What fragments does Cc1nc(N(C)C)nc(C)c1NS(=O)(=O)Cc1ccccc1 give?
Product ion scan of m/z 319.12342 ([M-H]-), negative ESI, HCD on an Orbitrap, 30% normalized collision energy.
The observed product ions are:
```
63.96184 Th, 64
155.01631 Th, 47
164.10577 Th, 100
166.08508 Th, 9
228.06755 Th, 14
319.12216 Th, 33
```
